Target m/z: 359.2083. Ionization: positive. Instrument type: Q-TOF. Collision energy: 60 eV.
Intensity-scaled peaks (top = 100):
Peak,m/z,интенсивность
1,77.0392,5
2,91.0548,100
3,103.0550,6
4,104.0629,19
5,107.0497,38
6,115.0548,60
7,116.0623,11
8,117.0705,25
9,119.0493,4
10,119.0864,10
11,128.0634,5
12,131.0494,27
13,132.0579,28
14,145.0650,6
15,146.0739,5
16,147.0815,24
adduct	[M+H]+
formula	C19H26N4O3
groups	methoxy, tertiary amine, benzene ring, pyrrolidine
smiles	CCn1c(C2CC(OC)CN2CC=Cc2ccccc2OC)n[nH]c1=O
